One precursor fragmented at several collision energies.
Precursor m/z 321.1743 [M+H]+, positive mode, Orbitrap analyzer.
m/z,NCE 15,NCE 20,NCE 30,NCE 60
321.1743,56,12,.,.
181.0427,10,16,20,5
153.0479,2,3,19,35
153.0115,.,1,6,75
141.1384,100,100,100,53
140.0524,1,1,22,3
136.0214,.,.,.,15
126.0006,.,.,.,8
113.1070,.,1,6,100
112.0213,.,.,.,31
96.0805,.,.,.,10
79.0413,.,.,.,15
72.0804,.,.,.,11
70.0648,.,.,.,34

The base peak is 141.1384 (C8H17N2+) when the collision energy is low and 113.1070 (C6H13N2+) when it is high.
Q: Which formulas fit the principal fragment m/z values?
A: 181.0427 C8H9N2OS+, 153.0479 C7H9N2S+, 153.0115 C6H5N2OS+, 141.1384 C8H17N2+, 136.0214 C7H6NS+, 113.1070 C6H13N2+, 79.0413 C5H5N+, 72.0804 C4H10N+
Q: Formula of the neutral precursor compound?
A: C16H24N4OS
Q: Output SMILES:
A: Cc1nsc(NC2CC2)c1C(=O)N1CCC(N2CCCC2)C1
